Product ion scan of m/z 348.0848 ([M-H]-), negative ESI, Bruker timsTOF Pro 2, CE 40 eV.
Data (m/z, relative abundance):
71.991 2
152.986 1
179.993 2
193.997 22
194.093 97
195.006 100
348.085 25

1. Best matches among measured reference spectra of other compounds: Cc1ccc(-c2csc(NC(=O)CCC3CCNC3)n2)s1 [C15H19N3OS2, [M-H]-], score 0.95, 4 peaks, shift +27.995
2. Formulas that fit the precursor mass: C16H19N3O2S2 (+0.6 ppm), C15H19Cl2F2N3 (-1.0 ppm), C11H22F2NO5PS (-1.0 ppm), C8H18ClF2N7O2S (+6.2 ppm), C11H23Cl2FN3O2P (+9.1 ppm); 96 CHNOPSFCl formulas within 10 ppm
3. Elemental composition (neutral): C16H19N3O2S2
4. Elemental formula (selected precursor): C16H18N3O2S2-
5. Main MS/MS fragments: 195.006 C8H7N2S2-; 193.997 C8H6N2S2-
6. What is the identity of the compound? N-[4-(5-methylthiophen-2-yl)-1,3-thiazol-2-yl]-2-(2-oxoazepan-1-yl)acetamide
7. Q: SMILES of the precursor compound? Cc1ccc(-c2csc(NC(=O)CN3CCCCCC3=O)n2)s1
